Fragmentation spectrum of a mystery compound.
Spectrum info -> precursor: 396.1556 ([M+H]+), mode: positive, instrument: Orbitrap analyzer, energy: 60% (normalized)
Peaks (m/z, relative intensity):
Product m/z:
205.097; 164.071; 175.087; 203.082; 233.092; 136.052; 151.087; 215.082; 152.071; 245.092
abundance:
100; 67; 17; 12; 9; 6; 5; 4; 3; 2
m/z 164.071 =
C9H10NO2+
Empirical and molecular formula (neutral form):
C21H21N3O5
What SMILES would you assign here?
O=C(Nc1cnc2c(c1)COCC2)C1CC(=O)N(c2ccc3c(c2)OCCO3)C1
